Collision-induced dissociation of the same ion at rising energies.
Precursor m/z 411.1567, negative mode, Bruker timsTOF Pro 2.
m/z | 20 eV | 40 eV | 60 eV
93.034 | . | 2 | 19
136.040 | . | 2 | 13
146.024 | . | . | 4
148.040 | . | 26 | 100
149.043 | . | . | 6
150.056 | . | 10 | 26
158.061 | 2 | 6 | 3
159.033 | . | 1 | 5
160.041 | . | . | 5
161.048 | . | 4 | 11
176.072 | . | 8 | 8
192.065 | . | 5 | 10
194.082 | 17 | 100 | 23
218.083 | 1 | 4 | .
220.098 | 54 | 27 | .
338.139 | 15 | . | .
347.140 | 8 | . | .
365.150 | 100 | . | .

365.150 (C21H21N2O4-) rules the low-energy spectrum, and 148.040 (C8H6NO2-) rules the high-energy one.
Question: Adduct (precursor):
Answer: [M+HCOO]-
Question: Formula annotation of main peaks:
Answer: 365.150 C21H21N2O4-; 194.082 C10H12NO3-; 161.048 C9H7NO2-; 150.056 C8H8NO2-; 148.040 C8H6NO2-; 136.040 C7H6NO2-; 93.034 C6H5O-
Question: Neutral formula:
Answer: C21H22N2O4
Question: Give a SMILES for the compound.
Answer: Cc1ccccc1-c1cnc(COc2cccc(C(=O)NCC(C)O)c2)o1
